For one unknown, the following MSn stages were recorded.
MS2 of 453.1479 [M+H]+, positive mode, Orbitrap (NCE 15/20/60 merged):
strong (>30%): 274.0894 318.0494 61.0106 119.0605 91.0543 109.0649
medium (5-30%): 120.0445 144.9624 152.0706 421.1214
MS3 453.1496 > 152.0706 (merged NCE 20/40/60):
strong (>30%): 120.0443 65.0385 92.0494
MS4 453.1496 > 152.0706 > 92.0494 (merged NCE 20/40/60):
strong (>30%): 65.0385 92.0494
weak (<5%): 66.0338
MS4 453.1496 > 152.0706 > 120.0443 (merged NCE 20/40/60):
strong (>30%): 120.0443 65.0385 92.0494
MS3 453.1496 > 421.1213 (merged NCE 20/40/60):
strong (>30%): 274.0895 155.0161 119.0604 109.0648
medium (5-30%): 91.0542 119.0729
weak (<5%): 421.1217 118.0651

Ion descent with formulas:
C24H25N2O5S+ -(C16H15NO3S)-> C8H10NO2+ -(C2H4O2)-> C6H6N+
C24H25N2O5S+ -(C16H15NO3S)-> C8H10NO2+ -(CH4O)-> C7H6NO+
C24H25N2O5S+ -(CH4O)-> C23H21N2O4S+
Which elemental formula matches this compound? C24H24N2O5S. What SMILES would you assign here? COC(=O)c1ccccc1NC(=O)C(Cc1ccccc1)NS(=O)(=O)c1ccc(C)cc1.
